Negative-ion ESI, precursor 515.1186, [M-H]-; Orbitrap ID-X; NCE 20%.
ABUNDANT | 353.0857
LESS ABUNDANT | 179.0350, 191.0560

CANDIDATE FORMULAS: C19H33O10PS2 (+1.2 ppm), C13H31Cl2N6O9P (-1.6 ppm), C25H24O12 (-1.7 ppm), C20H27F3O10S (-3.5 ppm), C16H24ClF3N8O4S (-4.5 ppm); 284 CHNOPSFCl formulas within 5 ppm
FORMULA: C25H24O12
PRECURSOR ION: C25H23O12-
FRAGMENTS: 191.0560 C7H11O6-, 179.0350 C9H7O4-
CLASS: Organic oxygen compounds > Organooxygen compounds > Alcohols and polyols
NP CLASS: Shikimates and Phenylpropanoids > Phenylpropanoids (C6-C3)
SMILES: O=C(C=Cc1ccc(O)c(O)c1)OC1CC(O)(C(=O)O)CC(OC(=O)C=Cc2ccc(O)c(O)c2)C1O
NAME: Dicaffeoylquinic acid
